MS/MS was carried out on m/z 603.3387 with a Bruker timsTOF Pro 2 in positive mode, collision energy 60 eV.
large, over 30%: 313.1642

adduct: [2M+Na]+
neutral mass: 290.1743
formula: C15H22N4O2
fragments: 313.1642 C15H22N4NaO2+
